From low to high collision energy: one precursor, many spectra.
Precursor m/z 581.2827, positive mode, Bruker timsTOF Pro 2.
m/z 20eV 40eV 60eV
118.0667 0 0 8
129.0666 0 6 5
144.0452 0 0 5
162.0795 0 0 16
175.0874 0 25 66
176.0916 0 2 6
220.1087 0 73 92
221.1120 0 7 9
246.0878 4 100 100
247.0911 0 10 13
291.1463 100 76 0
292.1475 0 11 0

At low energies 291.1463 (C14H19N4O3+) dominates the spectrum; 246.0878 (C12H12N3O3+) does so at high energies.
adduct: [2M+H]+
fragments: 291.1463 C14H19N4O3+, 246.0878 C12H12N3O3+, 220.1087 C11H14N3O2+, 175.0874 C10H11N2O+
formula: C14H18N4O3
smiles: CCNC(=O)NC(=O)CNc1cccc2c1CN(C)C2=O
